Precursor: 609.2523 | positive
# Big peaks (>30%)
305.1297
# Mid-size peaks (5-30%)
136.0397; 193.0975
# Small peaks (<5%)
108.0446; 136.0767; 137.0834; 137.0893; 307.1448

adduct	[2M+H]+
formula	C16H17FN2O3
precursor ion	C32H35F2N4O6+
name	N-[2-(2-fluorophenoxy)propyl]-1-methyl-2-oxo-1,2-dihydropyridine-4-carboxamide
smiles	CC(CNC(=O)c1ccn(C)c(=O)c1)Oc1ccccc1F
instrument	Bruker timsTOF Pro 2
collision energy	20/40/60 eV combined
ccs	235.3
